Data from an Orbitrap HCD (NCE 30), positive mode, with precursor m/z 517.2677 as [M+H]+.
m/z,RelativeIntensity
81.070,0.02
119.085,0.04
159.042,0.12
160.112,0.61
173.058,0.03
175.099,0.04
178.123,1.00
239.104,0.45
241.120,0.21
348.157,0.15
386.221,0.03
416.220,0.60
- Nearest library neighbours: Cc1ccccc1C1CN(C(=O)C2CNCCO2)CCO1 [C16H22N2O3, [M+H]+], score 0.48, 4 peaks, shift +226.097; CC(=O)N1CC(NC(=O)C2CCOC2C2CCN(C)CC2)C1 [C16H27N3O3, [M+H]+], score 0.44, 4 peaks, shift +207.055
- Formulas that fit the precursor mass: C29H35F3N2O3 (+0.9 ppm), C24H38F6N2OS (-0.9 ppm), C28H40ClF3O3 (-2.7 ppm), C31H36N2O5 (-3.9 ppm); 118 CHNOPSFCl formulas within 5 ppm
- Suggest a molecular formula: C29H35F3N2O3
- What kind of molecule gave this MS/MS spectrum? Benzenoids > Benzene and substituted derivatives > Trifluoromethylbenzenes
- Connectivity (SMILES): CCc1cc(C(C)=NOCc2ccc(C3CCCCC3)c(C(F)(F)F)c2)ccc1CN1CC(C(=O)O)C1
- Substance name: Siponimod
